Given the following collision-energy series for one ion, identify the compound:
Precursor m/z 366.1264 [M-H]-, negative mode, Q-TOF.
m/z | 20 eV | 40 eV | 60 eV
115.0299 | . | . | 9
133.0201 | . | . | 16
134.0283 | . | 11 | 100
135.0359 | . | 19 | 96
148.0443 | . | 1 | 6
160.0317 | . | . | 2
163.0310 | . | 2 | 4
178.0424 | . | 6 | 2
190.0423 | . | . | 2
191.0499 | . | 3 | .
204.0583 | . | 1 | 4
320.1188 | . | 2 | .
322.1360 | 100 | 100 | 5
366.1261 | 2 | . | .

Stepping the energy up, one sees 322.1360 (C19H17FN3O-) lose its lead to 134.0283 (C7H3FN2-).
Top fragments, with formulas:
322.1360 C19H17FN3O-, 135.0359 C7H4FN2-, 134.0283 C7H3FN2-, 133.0201 C7H2FN2-
Proposed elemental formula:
C20H18FN3O3
Which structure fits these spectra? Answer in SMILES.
O=C(c1cc(F)cc2[nH]cnc12)N1CCC(C(=O)O)(c2ccccc2)CC1
